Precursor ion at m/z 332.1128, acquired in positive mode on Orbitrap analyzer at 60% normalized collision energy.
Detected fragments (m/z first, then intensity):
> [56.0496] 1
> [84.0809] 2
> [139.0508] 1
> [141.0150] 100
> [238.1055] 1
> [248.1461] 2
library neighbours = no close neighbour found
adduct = [M+H]+
formula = C15H19F2NO3S
fragments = 141.0150 C7H3F2O+
smiles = CCCCN(C(=O)c1c(F)cccc1F)C1CCS(=O)(=O)C1
